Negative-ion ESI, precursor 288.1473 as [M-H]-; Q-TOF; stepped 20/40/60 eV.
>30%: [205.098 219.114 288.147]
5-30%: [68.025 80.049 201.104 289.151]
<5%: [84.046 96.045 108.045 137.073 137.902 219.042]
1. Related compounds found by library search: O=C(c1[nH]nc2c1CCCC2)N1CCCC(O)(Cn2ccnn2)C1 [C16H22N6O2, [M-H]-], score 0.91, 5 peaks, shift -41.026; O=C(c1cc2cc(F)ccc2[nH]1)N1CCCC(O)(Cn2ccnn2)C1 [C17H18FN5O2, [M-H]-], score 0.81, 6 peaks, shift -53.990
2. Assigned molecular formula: C14H19N5O2
3. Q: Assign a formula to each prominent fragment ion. 219.114 C12H15N2O2-, 205.098 C11H13N2O2-, 68.025 C2H2N3-
4. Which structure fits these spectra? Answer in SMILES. Cc1cc[nH]c1C(=O)N1CCCC(O)(Cn2ccnn2)C1
